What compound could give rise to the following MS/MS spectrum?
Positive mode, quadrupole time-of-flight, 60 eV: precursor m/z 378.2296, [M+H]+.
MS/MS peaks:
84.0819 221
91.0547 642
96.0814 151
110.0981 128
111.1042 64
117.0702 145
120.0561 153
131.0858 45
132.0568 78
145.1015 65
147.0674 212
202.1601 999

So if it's [M+H]+, the molecule itself is 378.2296 - 1.0073 = 377.2223 Da.
Mass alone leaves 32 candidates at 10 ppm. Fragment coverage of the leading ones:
C19H28FN5O2 -1.0 ppm, 96%
C22H27N5O +2.0 ppm, 96%
C20H32N3O2P -2.4 ppm, 96%
C21H32ClN3O -2.8 ppm, 96%
Fragment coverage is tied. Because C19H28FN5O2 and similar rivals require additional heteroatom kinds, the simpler C22H27N5O is chosen (+2.0 ppm; RDBE 12).
Which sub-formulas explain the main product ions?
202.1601 C14H20N+, loss of C8H8N4O
147.0674 C7H7N4+, loss of C15H21NO
132.0568 C7H6N3+, loss of C15H22N2O
120.0561 C6H6N3+, loss of C16H22N2O
117.0702 C9H9+, loss of C13H19N5O
110.0981 C7H12N+, loss of C15H16N4O
96.0814 C6H10N+, loss of C16H18N4O
91.0547 C7H7+, loss of C15H21N5O; benzyl/tropylium
84.0819 C5H10N+, loss of C17H18N4O; tetrahydropyridinium (piperidine type)
Product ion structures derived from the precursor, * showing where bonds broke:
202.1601 *C(C)N1CCC(Cc2ccccc2)CC1
147.0674 *NCc1nc2cccnc2[nH]1
132.0568 *Cc1nc2cccnc2[nH]1
120.0561 *c1nc2cccnc2[nH]1
Annotated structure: 2-(4-benzylpiperidin-1-yl)-N-({3H-imidazo[4,5-b]pyridin-2-yl}methyl)propanamide (C22H27N5O), CC(C(=O)NCc1nc2cccnc2[nH]1)N1CCC(Cc2ccccc2)CC1
